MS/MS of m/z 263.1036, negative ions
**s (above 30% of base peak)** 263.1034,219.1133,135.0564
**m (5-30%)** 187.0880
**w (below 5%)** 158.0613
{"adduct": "[M-H]-", "formula": "C13H16N2O4", "name": "3-methoxy-1-(6-methylpyridine-2-carbonyl)pyrrolidine-3-carboxylic acid", "smiles": "COC1(C(=O)O)CCN(C(=O)c2cccc(C)n2)C1", "instrument": "Bruker timsTOF Pro 2", "collision_energy": "20 eV", "ccs": "178.8"}
